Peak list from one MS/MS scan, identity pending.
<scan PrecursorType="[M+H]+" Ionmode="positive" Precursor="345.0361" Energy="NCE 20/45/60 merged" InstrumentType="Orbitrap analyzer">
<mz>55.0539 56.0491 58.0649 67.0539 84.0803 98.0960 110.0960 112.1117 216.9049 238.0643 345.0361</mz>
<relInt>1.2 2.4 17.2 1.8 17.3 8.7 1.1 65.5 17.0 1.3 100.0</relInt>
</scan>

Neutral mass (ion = [M+H]+): 345.0361 - 1.0073 = 344.0288 Da.
Elemental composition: C14H18BrClN2O, -0.8 ppm, RDBE 6.
Can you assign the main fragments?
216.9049 C7H3BrClO+, loss of C7H16N2
112.1117 C7H14N+, loss of C7H5BrClNO
98.0960 C6H12N+, loss of C8H7BrClNO
84.0803 C5H10N+, loss of C9H9BrClNO
58.0649 C3H8N+, loss of C11H11BrClNO
For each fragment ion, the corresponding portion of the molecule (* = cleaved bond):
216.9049 *C(=O)c1cc(Br)ccc1Cl
112.1117 *CC1CCCN1CC
98.0960 *C1CCCN1CC
58.0649 *CN(*)CC
Conclusion: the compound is CCN1CCCC1CNC(=O)c1cc(Br)ccc1Cl, formula C14H18BrClN2O.
